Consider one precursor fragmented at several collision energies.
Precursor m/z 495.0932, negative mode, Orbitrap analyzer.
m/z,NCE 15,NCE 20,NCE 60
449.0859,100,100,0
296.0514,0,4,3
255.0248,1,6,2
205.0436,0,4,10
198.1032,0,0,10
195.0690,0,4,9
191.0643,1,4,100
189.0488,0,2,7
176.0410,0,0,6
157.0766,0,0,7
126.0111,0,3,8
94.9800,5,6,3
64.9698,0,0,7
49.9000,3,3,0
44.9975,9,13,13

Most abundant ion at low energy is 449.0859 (C20H22ClN4O2S2-); at high energy it is 191.0643 (C10H11N2S-).
What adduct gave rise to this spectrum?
[M+HCOO]-
Molecular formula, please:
C20H23ClN4O2S2
Predicted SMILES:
Cc1cc(-c2c(C)sc(C)c2S(=O)(=O)N2CCN(c3cccc(Cl)c3)CC2)n[nH]1
Compound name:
1-(3-CHLOROPHENYL)-4-{[2,5-DIMETHYL-4-(3-METHYL-1H-PYRAZOL-5-YL)THIOPHEN-3-YL]SULFONYL}PIPERAZINE
